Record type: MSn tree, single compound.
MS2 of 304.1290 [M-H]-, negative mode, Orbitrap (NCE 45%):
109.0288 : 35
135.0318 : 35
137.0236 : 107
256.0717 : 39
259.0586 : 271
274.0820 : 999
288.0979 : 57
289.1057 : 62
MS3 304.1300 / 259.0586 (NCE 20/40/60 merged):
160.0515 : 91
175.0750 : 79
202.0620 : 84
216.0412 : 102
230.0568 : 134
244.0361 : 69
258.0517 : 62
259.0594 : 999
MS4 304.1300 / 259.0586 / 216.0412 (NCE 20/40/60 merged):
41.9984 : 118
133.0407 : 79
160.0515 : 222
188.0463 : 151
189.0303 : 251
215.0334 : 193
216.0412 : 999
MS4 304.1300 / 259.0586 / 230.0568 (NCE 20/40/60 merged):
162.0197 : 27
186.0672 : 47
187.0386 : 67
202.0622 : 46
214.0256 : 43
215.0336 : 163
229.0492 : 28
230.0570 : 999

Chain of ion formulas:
C15H18N3O4-, minus C3H9 gives C12H9N3O4-, minus CHO gives C11H8N3O3-
{"formula": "C15H19N3O4", "smiles": "COc1cc(C(=O)Nc2cc(C)nn2C)cc(OC)c1OC"}
